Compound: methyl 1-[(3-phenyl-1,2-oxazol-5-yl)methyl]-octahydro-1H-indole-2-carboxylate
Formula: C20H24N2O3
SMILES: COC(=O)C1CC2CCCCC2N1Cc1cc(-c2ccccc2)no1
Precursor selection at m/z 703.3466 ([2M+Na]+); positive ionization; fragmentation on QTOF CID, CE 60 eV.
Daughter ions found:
BIG PEAKS (over 30%): 363.1687
MID-SIZE PEAKS (5 to 30%): 204.1006
SMALL PEAKS (up to 5%): 303.1469; 218.1158; 228.0995
